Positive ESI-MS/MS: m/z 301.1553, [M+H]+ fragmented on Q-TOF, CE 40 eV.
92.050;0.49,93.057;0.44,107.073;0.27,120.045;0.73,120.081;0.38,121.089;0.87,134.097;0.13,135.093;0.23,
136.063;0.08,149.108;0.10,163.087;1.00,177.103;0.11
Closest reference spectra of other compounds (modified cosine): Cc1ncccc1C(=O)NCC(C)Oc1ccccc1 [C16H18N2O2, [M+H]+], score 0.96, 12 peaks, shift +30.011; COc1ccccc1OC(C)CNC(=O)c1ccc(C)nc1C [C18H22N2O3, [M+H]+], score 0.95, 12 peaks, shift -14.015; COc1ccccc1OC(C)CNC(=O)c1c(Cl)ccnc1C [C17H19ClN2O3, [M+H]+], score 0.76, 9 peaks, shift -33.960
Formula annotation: C17H20N2O3
Fragmentation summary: 163.087 C9H11N2O+; 121.089 C8H11N+; 120.045 C7H6NO+
Proposed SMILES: O=C(NCC(C)Oc1ccccc1OC)c1cccnc1C
